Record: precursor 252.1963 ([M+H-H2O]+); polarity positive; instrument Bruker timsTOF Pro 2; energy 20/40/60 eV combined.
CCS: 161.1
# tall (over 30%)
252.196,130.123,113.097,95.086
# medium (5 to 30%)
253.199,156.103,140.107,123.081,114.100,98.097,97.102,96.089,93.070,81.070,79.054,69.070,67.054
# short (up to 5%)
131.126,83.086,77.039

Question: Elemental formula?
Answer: C15H27NO3
Question: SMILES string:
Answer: CC(NC(=O)CC1(O)CCCCC1)C1CCOCC1
